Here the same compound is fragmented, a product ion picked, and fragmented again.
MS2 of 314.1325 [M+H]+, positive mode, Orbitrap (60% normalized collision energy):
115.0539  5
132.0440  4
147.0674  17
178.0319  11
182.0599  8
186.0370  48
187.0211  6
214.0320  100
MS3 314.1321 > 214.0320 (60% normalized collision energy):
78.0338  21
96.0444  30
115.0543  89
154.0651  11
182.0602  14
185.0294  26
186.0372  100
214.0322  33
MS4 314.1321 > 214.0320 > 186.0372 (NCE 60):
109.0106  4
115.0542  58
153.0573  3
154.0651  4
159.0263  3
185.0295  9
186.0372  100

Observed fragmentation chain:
C17H20N3OS+ -(C5H12N2)-> C12H8NOS+ -(CO)-> C11H8NS+
- Neutral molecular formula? C17H19N3OS
- 2D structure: CN1CCN(C(=O)c2cccnc2Sc2ccccc2)CC1
- Putative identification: 1-methyl-4-{[2-(phenylsulfanyl)-3-pyridinyl]carbonyl}piperazine
